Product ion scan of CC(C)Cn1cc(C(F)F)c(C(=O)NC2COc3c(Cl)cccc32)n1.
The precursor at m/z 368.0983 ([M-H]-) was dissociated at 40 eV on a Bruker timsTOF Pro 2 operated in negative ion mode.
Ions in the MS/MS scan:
117.046 <0.06>
118.054 <0.10>
126.996 <0.68>
133.077 <1.00>
138.092 <0.09>
141.011 <0.05>
150.996 <0.59>
151.992 <0.28>
153.084 <0.23>
154.007 <0.04>
166.005 <0.05>
168.022 <0.05>
173.090 <0.36>
216.095 <0.04>
240.096 <0.07>
249.023 <0.09>
305.086 <0.15>
325.093 <0.51>
341.085 <0.05>
368.098 <0.22>
CCS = 197.2
